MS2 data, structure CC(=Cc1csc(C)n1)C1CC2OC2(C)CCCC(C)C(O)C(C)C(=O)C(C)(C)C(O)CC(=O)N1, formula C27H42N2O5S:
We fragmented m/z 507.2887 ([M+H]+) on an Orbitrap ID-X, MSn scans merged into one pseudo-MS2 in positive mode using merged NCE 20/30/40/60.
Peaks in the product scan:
ABUNDANT: 58.995 65.038 81.070 91.054 109.101 126.037 [C6H8NS+] 166.068 167.064 193.043 237.069 320.168 507.289 [C27H43N2O5S+].
